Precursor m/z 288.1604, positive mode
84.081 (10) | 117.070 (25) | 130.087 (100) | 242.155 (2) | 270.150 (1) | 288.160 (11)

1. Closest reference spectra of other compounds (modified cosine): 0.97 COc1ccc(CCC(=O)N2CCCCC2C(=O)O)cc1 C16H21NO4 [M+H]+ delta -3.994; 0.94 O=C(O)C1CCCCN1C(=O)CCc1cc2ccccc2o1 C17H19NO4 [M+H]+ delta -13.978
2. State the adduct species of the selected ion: [M+H]+
3. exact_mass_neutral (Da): 287.1521
4. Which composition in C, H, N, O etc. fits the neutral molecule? C17H21NO3
5. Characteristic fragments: 84.081 = tetrahydropyridinium (piperidine type)
6. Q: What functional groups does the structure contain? carboxylic acid; amide; benzene ring; piperidine
7. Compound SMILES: O=C(O)C1CCCCN1C(=O)CC1CCc2ccccc21
8. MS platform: Bruker timsTOF Pro 2
9. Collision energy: 20 eV
10. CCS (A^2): 165.7
